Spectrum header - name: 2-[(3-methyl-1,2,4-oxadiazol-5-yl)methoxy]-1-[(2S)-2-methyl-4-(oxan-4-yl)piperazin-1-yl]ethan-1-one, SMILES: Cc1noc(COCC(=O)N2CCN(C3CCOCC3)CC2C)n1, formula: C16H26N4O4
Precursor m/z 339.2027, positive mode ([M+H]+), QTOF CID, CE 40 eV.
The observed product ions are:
S (above 30% of base peak) at m/z 97.0400 / 100.0398 / 101.1080 / 113.0350 / 127.0507 / 140.0712 / 198.0880 / 255.1458 / 267.1457.
M (5-30%) at m/z 84.0817 / 86.0609 / 98.0843 / 99.0560 / 99.0922 / 113.1077 / 114.0553 / 155.0458 / 185.1656 / 212.1036 / 238.1198.
